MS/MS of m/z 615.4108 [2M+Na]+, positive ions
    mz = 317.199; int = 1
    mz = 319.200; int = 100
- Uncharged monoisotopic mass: 296.2100
- Composition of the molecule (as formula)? C16H28N2O3
- Determine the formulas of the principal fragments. 319.200 C16H28N2NaO3+
- Instrument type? Bruker timsTOF Pro 2
- CE: 40 eV
- Collision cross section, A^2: 245.9
